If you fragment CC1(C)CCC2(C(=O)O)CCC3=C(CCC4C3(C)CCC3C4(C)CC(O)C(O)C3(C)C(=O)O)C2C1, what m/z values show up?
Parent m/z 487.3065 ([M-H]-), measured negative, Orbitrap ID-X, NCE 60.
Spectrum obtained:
58.0055/10
75.0082/28
83.0499/4
335.2366/9
351.2675/25
381.3147/13
395.2574/74
407.2557/9
411.2889/100
423.2886/81
425.3040/12
439.2820/5
441.2993/27
455.2767/4
469.2946/32
487.3047/9
